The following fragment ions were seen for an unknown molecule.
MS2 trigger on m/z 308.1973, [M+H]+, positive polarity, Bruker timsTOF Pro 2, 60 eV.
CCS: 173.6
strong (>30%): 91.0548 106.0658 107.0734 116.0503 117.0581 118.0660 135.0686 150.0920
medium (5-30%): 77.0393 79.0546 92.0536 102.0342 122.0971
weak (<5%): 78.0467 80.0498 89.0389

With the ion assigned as [M+H]+, the free molecule has mass 308.1973 - 1.0073 = 307.1900.
Accurate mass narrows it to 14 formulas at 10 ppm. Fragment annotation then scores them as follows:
C9H25N9OS -0.8 ppm, 22%
C16H25N3O3 +1.4 ppm, 98%
C10H26N7O2P +4.8 ppm, 35%
C9H22FN9O2 +6.4 ppm, 35%
C14H22FN7 -6.7 ppm, 75%
m/z 150.0920 fits C9H12NO+ from C16H25N3O3 but has no sub-formula in C14H22FN7.
C16H25N3O3 explains the most fragment signal, so it is taken as the formula (+1.4 ppm, 6 rings plus double bonds).
Assign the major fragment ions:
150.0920 C9H12NO+, loss of C7H14N2O2
135.0686 C8H9NO+, loss of C8H17N2O2
122.0971 C8H12N+, loss of C8H14N2O3
118.0660 C8H8N+, loss of C8H18N2O3
117.0581 C8H7N+, loss of C8H19N2O3
116.0503 C8H6N+, loss of C8H20N2O3
107.0734 C7H9N+, loss of C9H17N2O3
106.0658 C7H8N+, loss of C9H18N2O3
91.0548 C7H7+, loss of C9H19N3O3
Fragmentation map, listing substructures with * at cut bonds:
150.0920 *Cc1c(C)cc(OC)nc1C
135.0686 *c1c(C)cc(OC)nc1C
122.0971 *Cc1c(C)cc(*)nc1C
118.0660 *Cc1c(C)cc(*)nc1C
Pretty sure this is 4-[(6-methoxy-2,4-dimethylpyridin-3-yl)methyl]-1-(2-methoxyethyl)piperazin-2-one, C16H25N3O3, SMILES C1CN(CCOC)C(=O)CN1Cc1c(C)cc(OC)nc1C.
